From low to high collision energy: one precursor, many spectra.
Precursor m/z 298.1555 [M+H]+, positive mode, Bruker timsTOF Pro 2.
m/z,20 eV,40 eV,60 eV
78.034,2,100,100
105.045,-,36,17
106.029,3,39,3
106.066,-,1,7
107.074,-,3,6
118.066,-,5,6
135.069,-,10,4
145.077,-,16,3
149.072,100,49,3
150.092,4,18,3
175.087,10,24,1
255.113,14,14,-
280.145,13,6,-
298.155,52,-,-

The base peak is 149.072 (C8H9N2O+) when the collision energy is low and 78.034 (C5H4N+) when it is high.
1. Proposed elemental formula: C17H19N3O2
2. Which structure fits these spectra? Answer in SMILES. COc1cccc(N2CCN(C(=O)c3ccccn3)CC2)c1
